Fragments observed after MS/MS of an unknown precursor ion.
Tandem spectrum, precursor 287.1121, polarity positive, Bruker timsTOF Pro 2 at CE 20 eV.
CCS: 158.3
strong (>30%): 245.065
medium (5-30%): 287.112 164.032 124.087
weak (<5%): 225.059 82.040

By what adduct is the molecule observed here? [M+H]+
So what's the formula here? C12H13F3N4O
Q: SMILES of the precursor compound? CC(C)n1ncnc1Cn1cc(C(F)(F)F)ccc1=O
